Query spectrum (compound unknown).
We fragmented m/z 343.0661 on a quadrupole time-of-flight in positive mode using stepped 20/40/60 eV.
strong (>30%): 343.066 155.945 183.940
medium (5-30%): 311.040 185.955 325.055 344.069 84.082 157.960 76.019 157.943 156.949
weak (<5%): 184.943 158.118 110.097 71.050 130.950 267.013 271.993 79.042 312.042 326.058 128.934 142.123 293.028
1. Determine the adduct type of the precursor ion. [M+H]+
2. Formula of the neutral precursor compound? C14H19BrN2O3
3. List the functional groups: amide; methoxy; pyridine; morpholine; aryl bromide
4. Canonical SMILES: COCC1CN(C(=O)c2cncc(Br)c2)CC(C)(C)O1
5. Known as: 4-(5-bromopyridine-3-carbonyl)-6-(methoxymethyl)-2,2-dimethylmorpholine
